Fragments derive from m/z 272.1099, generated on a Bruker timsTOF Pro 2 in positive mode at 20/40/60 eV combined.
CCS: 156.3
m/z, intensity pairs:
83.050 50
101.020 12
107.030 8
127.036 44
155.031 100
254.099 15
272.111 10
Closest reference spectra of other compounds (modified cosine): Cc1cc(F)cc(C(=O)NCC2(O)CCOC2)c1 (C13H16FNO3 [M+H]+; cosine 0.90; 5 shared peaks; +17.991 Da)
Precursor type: [M+H]+
Anyone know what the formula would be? C13H15F2NO3
Which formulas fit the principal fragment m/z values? 254.099 C13H14F2NO2+, 155.031 C8H5F2O+, 127.036 C7H5F2+, 107.030 C7H4F+, 83.050 C5H7O+
Structure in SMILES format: Cc1cc(C(=O)NCC2(O)CCOC2)c(F)cc1F
